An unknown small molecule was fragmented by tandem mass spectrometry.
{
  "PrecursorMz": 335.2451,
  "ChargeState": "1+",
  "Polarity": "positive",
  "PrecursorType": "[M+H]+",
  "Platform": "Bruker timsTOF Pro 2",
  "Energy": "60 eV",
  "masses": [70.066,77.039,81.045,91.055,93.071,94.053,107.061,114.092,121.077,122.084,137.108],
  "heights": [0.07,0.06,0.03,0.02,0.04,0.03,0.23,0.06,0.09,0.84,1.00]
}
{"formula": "C18H30N4O2", "smiles": "C1COCCC1N1CCC(N(C)Cc2cc(C(C)(C)C)[nH]n2)C1=O"}
